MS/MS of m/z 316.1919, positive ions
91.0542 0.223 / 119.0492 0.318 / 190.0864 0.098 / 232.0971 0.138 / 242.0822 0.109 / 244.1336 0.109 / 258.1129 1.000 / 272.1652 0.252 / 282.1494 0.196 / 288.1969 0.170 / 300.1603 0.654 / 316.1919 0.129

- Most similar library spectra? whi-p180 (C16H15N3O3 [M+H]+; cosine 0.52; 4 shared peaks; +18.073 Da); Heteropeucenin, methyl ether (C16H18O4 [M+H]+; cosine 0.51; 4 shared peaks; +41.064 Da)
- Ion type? [M+H]+
- State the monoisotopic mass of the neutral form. 315.1834
- Proposed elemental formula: C19H25NO3
- Candidate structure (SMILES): COc1cc2c(cc1OC)C1=CC(=O)C(CC(C)C)CN1CC2
- MS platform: Orbitrap ID-X
- CE: NCE 60
